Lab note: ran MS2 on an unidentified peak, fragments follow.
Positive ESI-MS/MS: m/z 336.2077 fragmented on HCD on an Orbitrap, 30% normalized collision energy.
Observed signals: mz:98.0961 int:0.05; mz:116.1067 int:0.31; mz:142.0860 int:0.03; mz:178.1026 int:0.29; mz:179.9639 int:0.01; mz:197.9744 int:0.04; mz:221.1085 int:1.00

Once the [M+H]+ adduct is accounted for, M = 336.2077 - 1.0073 = 335.2004 Da.
Taking C18H26FN3O2 from the 11 candidates at 5 ppm (-1.4 ppm error, RDBE 7).
Major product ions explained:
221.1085 C12H14FN2O+, loss of C6H13NO
178.1026 C11H13FN+, loss of C7H14N2O2
116.1067 C6H14NO+, loss of C12H13FN2O
98.0961 C6H12N+, loss of C12H15FN2O2
Candidate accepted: CC(O)C1CCN(C(=O)NC2CCCN(c3ccccc3F)C2)C1, C18H26FN3O2.
